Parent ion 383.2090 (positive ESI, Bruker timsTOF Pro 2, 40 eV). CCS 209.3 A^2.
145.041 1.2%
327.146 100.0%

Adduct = [M+H]+
Neutral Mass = 382.2005
Candidate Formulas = C20H31ClN2O3 (-1.6 ppm), C21H26N4O3 (+3.2 ppm), C18H27F5N2O (-6.9 ppm); 59 CHNOPSFCl formulas within 10 ppm
Formula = C21H26N4O3
Rdbe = 11
Smiles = CC(C)(C)OC(=O)C12CCCC1CN(C(=O)c1ccc(-n3cnnc3)cc1)C2
Name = tert-butyl (3aS,6aR)-2-[4-(4H-1,2,4-triazol-4-yl)benzoyl]-octahydrocyclopenta[c]pyrrole-3a-carboxylate
